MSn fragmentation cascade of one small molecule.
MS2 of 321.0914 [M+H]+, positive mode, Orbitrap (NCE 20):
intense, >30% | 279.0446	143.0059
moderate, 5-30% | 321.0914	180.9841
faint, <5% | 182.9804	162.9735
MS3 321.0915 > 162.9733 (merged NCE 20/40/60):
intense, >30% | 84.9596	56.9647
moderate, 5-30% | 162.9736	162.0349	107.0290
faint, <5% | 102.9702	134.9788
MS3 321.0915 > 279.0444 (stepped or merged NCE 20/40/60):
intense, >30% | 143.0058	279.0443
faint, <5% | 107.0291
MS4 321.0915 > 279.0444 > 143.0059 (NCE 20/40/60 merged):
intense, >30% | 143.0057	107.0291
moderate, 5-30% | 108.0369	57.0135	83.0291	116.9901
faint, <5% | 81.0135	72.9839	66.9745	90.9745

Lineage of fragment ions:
C15H15ClFN4O+ -(C3H6)-> C12H9ClFN4O+ -(C5H4N4O)-> C7H5ClF+
Which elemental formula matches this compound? C15H14ClFN4O
Canonical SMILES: CC(C)n1ncc2c(=O)n(Cc3cccc(Cl)c3F)cnc21
